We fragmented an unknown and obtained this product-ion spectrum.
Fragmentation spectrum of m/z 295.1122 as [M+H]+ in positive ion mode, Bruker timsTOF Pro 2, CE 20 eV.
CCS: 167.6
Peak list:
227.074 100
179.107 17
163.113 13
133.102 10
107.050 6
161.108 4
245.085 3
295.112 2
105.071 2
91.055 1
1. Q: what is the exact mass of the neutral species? 294.1038
2. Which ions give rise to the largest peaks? 227.074 C11H15O3S+, 163.113 C11H15O+, 133.102 C10H13+, 107.050 C7H7O+
3. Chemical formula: C14H18N2O3S
4. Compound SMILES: COc1ccc(S(=O)(=O)n2cccn2)cc1C(C)(C)C
